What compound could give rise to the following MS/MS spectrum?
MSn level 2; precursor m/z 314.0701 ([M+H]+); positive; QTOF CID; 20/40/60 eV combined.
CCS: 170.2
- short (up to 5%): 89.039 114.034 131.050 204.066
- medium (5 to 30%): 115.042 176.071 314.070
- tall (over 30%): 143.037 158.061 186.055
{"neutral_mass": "313.0618", "precursor_ion": "C16H13ClN3O2+", "fragments": "186.055 C11H8NO2+; 158.061 C10H8NO+; 115.042 C8H5N+", "formula": "C16H12ClN3O2", "rdbe": "12", "groups": "amide, methoxy, benzene ring, pyridine, aryl chloride", "smiles": "COc1nc(C(=O)Nc2cc(Cl)ccn2)cc2ccccc12"}
